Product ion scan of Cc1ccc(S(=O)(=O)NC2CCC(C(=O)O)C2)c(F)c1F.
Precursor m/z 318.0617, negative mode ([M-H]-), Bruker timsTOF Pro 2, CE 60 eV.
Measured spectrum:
77.965 999 NO2S-
87.024 57 C7H3-
102.035 73
107.030 248 C7H4F-
109.046 42 C7H6F-
118.030 33
122.043 23
127.036 239 C7H5F2-
138.036 51
142.047 195
143.032 33
165.995 24
206.009 61 C7H6F2NO2S-
Ion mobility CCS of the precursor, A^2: 167.1
